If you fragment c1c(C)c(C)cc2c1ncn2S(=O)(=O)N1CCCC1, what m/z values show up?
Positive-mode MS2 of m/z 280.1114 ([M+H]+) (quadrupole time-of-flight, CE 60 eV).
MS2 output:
68.0502:7[C4H6N+] 70.0660:2[C4H8N+] 77.0395:5[C6H5+] 91.0549:4 104.0498:6 117.0578:2 118.0654:5 131.0608:100[C8H7N2+] 134.0274:2[C4H8NO2S+] 145.0764:68[C9H9N2+] 147.0910:6[C9H11N2+]
